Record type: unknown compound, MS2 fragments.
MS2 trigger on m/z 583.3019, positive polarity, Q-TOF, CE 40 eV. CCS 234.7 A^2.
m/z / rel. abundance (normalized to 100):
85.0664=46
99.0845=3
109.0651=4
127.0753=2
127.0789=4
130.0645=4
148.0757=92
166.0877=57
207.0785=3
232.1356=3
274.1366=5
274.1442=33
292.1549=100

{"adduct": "[2M+H]+", "formula": "C16H21NO4", "smiles": "c1ccc(CCC(=O)O)cc1NC(=O)CC1CCCCO1", "name": "3-{3-[2-(oxan-2-yl)acetamido]phenyl}propanoic acid"}
